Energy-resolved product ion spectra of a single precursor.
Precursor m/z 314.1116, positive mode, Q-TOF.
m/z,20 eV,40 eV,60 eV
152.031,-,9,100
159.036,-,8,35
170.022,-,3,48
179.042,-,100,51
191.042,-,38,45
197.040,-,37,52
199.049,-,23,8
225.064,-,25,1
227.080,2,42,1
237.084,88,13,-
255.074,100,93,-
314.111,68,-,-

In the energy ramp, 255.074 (C12H10F3N2O+) starts as the base peak and 152.031 (C8H4F2N+) ends as it.
1. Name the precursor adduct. [M+H]+
2. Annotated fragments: 255.074 C12H10F3N2O+, 227.080 C11H10F3N2+, 225.064 C11H8F3N2+, 199.049 C9H6F3N2+, 191.042 C10H5F2N2+, 170.022 C8H3F3N+, 159.036 C9H4FN2+, 152.031 C8H4F2N+
3. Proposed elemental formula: C14H14F3N3O2
4. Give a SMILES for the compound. CNC(=O)C1CN(c2cc(C#N)ccc2C(F)(F)F)CCO1
5. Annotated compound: 4-[5-cyano-2-(trifluoromethyl)phenyl]-N-methylmorpholine-2-carboxamide
